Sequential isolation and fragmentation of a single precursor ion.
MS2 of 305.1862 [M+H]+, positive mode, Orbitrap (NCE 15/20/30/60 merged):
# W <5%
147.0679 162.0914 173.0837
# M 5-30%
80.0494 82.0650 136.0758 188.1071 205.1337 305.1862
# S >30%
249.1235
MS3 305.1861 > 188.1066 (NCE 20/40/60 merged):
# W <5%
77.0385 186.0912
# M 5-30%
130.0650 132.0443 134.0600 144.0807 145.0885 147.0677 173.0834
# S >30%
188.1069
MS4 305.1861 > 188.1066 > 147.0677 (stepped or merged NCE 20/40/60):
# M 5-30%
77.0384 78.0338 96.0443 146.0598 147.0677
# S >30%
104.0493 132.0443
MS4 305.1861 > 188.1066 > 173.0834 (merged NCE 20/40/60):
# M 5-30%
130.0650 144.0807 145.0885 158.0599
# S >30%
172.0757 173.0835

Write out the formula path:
C17H25N2O3+ -(C5H11NO2)-> C12H14NO+ -(C3H5)-> C9H9NO+
C17H25N2O3+ -(C5H11NO2)-> C12H14NO+ -(CH3)-> C11H11NO+
- Deduce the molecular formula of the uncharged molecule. C17H24N2O3
- Structure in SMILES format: COc1cccc(N2CC3CC2CN3C(=O)OC(C)(C)C)c1
